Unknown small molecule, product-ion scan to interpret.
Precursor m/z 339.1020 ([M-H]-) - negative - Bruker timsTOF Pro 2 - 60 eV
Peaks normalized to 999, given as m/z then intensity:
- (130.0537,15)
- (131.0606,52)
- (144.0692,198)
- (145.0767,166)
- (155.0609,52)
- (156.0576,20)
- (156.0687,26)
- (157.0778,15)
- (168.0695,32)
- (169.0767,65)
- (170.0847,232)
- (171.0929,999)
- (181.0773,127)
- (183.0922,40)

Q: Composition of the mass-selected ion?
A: C18H16ClN4O-
Q: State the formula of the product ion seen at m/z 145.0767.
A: C9H9N2-
Q: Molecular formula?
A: C18H17ClN4O
Q: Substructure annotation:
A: amide; benzene ring; pyridine; pyrrolidine; imidazole; aryl chloride
Q: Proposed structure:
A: Cc1ccc2[nH]c(C3CCCN3C(=O)c3ccc(Cl)cn3)nc2c1
